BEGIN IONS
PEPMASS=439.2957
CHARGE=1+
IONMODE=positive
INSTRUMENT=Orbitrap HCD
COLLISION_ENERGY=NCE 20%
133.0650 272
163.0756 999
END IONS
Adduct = [M+H]+
Neutral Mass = 438.2882
Precursor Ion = C27H39N2O3+
Formula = C27H38N2O3
Groups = amide, methoxy, benzene ring
Smiles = CCCC(N(NC(=O)c1cccc(OC)c1CC)C(=O)c1cc(C)cc(C)c1)C(C)(C)C
Name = Veledimex
